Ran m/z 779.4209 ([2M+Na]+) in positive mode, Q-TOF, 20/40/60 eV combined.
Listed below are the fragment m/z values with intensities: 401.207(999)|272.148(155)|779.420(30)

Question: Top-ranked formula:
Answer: C21H26N6O
Question: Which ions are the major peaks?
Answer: 401.207 C21H26N6NaO+, 272.148 C12H19N5NaO+
Question: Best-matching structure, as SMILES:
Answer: CNC(=O)c1nc(C)c(C)c(N2CCC(NCc3cccc4cc[nH]c34)C2)n1
Question: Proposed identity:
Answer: 4-[(3R)-3-{[(1H-indol-7-yl)methyl]amino}pyrrolidin-1-yl]-N,5,6-trimethylpyrimidine-2-carboxamide
